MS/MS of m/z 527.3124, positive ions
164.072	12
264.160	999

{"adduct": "[2M+H]+", "formula": "C15H21NO3", "fragments": "264.160 C15H22NO3+", "smiles": "CN(C(=O)c1ccc(O)c(CO)c1)C1CCCCC1", "instrument": "Bruker timsTOF Pro 2", "collision_energy": "20 eV", "ccs": "230.9"}
